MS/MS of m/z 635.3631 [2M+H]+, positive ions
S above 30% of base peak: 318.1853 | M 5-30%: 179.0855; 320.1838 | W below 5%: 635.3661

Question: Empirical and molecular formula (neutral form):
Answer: C14H27N3O3S
Question: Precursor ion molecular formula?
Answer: C28H55N6O6S2+
Question: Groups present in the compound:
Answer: sulfonamide, urea, piperidine
Question: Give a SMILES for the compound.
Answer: CS(=O)(=O)N1CCCC(NC(=O)NC2CCCCCC2)C1
Question: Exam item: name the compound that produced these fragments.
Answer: 1-cycloheptyl-3-(1-methanesulfonylpiperidin-3-yl)urea
Question: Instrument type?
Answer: Bruker timsTOF Pro 2
Question: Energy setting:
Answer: 20 eV
Question: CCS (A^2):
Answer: 250.8
